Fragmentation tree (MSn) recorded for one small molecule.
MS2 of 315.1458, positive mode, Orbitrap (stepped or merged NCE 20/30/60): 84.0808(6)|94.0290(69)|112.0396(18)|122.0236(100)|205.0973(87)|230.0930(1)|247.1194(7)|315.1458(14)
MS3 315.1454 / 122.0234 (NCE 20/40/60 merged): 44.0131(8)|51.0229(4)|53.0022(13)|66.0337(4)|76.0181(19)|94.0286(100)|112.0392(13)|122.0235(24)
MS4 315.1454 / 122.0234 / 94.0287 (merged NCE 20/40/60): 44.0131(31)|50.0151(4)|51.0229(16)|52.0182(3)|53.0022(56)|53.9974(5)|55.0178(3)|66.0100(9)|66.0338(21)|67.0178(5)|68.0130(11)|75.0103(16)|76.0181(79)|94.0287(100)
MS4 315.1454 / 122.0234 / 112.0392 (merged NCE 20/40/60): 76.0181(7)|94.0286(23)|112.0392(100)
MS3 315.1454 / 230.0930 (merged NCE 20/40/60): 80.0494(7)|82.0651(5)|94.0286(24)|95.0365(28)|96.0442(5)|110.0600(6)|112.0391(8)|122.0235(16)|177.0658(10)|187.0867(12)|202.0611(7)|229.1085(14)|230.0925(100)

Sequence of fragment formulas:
C16H19N4O3+, minus C10H15N3O gives C6H4NO2+, minus CO gives C5H4NO+
1. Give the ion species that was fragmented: [M+H]+
2. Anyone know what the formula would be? C16H18N4O3
3. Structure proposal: O=C(c1cncc(O)c1)N1CCCCC1c1noc(C2CC2)n1
